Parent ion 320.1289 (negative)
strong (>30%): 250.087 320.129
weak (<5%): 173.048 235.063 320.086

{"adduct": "[M-H]-", "formula": "C20H19NO3", "class": "Organooxygen compounds", "smiles": "Cc1c(C(=O)c2ccccc2)oc2cc(NC(=O)C(C)C)ccc12", "instrument": "Orbitrap ID-X, MSn scans merged into one pseudo-MS2", "collision_energy": "merged NCE 20/40/45/60"}
